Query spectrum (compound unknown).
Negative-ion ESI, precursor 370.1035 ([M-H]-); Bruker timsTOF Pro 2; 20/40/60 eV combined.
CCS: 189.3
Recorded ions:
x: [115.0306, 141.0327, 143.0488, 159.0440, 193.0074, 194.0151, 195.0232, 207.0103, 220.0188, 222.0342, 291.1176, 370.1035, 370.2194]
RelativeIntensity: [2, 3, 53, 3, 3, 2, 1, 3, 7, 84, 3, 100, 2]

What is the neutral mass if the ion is [M-H]-? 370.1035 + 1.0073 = 371.1108 Da.
Mass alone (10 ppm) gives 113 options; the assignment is C19H18FN3O2S, error +1.1 ppm, RDBE 12.
Formulas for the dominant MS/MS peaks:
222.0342 C9H8N3O2S-, loss of C10H9F
220.0188 C9H6N3O2S-, loss of C10H11F
207.0103 C8H5N3O2S-, loss of C11H12F
193.0074 C8H5N2O2S-, loss of C11H12FN
Each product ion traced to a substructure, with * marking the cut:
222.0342 *Nc1ncnc2ccc(S(C)(=O)=O)cc12
220.0188 *Nc1ncnc2ccc(S(C)(=O)=O)cc12
207.0103 *Nc1ncnc2ccc(S(*)(=O)=O)cc12
193.0074 *c1ncnc2ccc(S(*)(=O)=O)cc12
Answer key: N-(6-fluoro-1,2,3,4-tetrahydronaphthalen-1-yl)-6-methanesulfonylquinazolin-4-amine (C19H18FN3O2S); SMILES CS(=O)(=O)c1ccc2ncnc(NC3CCCc4cc(F)ccc43)c2c1
